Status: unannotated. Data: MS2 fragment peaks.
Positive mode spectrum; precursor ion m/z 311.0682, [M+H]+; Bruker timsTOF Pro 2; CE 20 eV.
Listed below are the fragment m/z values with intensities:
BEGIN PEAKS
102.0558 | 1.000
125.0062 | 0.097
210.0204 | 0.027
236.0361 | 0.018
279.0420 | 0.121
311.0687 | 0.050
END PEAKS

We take [M+H]+, so the intact neutral weighs 311.0682 - 1.0073 = 310.0609 Da.
Formula: C11H13F3N2O3S, +3.3 ppm, RDBE 5 (one of 78 candidates at 10 ppm).
Fragment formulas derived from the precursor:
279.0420 C10H10F3N2O2S+, loss of methanol (CH4O)
102.0558 C4H8NO2+, loss of C7H6F3NOS
All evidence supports C11H13F3N2O3S with the connectivity COC(=O)NCCN=S(=O)(c1ccccc1)C(F)(F)F.
